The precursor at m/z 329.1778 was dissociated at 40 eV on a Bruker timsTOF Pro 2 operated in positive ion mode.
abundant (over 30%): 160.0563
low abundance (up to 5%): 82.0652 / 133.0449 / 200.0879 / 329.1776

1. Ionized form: [M+H]+
2. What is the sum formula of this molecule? C18H21FN4O
3. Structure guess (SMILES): O=C1NCCN1C1CCN(Cc2ccc(F)c3cccnc23)CC1
4. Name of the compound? 1-{1-[(5-fluoroquinolin-8-yl)methyl]piperidin-4-yl}imidazolidin-2-one
